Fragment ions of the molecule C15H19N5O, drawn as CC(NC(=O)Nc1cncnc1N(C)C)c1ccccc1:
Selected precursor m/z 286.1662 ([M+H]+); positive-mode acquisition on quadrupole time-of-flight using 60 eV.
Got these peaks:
**intermediate (5 to 30%)** 139.0981 [C6H11N4+] 138.0669 124.0753 123.0427 [C5H5N3O+] 121.0514 [C5H5N4+] 109.0273 96.0558 [C4H6N3+] 96.0321 95.0480 95.0242 94.0403 [C4H4N3+] 83.0608
**dominant (over 30%)** 165.0778 [C7H9N4O+] 124.0511 [C5H6N3O+] 122.0354 [C5H4N3O+] 111.0557
